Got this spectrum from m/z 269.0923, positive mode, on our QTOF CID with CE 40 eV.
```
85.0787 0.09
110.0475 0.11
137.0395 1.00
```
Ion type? [M+H]+
How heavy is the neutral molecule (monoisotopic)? 268.0859
MolecularFormula: C12H13FN2O4
Which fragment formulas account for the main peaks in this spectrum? 137.0395 C8H6FO+
Structure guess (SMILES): Cc1ccc(F)c(C(=O)NCC(=O)NCC(=O)O)c1
